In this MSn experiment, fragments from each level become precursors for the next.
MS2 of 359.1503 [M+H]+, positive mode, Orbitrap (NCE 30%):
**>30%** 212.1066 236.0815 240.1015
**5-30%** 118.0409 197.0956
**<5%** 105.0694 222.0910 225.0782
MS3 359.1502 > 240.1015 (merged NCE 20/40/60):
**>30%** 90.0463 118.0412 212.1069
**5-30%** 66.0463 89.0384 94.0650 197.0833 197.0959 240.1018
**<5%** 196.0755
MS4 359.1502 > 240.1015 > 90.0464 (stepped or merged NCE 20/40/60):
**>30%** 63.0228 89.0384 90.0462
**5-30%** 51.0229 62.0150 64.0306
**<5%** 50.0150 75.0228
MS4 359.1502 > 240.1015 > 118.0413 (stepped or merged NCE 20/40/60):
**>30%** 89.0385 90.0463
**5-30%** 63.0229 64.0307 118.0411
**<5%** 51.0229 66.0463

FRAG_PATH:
C21H19N4O2+ -(C6H5N3)-> C15H14NO2+ -(C8H8NO2)-> C7H6+
C21H19N4O2+ -(C6H5N3)-> C15H14NO2+ -(C7H8NO)-> C8H6O+
Question: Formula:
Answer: C21H18N4O2
Question: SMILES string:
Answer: COc1ccccc1NC(=O)c1ccc(Cn2nnc3ccccc32)cc1
